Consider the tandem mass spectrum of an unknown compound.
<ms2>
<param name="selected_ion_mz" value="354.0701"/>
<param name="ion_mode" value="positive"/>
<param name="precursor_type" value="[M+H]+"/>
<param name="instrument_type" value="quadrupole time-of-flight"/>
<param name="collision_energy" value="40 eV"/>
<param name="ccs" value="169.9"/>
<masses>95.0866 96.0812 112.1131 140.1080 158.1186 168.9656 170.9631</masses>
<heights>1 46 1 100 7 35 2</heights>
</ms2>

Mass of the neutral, [M+H]+ basis: 354.0701 - 1.0073 = 353.0628 Da
Allowing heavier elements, C16H20BrNO3 fits at +0.5 ppm (RDBE 7).
Peak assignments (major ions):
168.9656 C7H6Br+, loss of C9H15NO3
158.1186 C8H16NO2+, loss of C8H5BrO
140.1080 C8H14NO+, loss of C8H7BrO2
96.0812 C6H10N+, loss of C10H11BrO3
Portions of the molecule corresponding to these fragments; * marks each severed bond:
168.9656 *Cc1cccc(Br)c1
158.1186 *N1CCCC(CCC(=O)O)C1
96.0812 *CC1CCCN(*)C1
It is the C16H20BrNO3 compound drawn as O=C(O)CCC1CCCN(C(=O)Cc2cccc(Br)c2)C1.
